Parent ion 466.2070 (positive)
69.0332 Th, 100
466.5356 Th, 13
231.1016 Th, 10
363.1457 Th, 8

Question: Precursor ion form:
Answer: [M+NH4]+
Question: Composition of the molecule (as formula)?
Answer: C23H28O9
Question: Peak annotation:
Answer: 231.1016 C14H15O3+, 69.0332 C4H5O+
Question: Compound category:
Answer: Prenol lipids / Terpene lactones
Question: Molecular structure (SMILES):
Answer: C=C(C)C(=O)OC1C2C(=C)C(=O)OC2CC(C)C2OC2C(=O)C(C)(O)C1OC(=O)C(=C)C
Question: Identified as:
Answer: 2,3-Epoxyjuanislamin
Question: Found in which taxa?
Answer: Calea urticifolia
Question: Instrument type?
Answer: Orbitrap ID-X
Question: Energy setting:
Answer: NCE 30
